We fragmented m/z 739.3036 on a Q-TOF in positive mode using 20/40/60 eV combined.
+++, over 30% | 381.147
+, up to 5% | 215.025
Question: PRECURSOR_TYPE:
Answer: [2M+Na]+
Question: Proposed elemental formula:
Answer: C17H22N6OS
Question: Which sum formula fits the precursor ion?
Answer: C34H44N12NaO2S2+
Question: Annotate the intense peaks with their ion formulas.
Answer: 381.147 C17H22N6NaOS+
Question: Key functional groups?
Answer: amide; secondary amine; piperidine; thiazole
Question: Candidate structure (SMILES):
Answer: C=CCn1cc(C(=O)N(Cc2nccs2)C2CC23CCNCC3)nn1
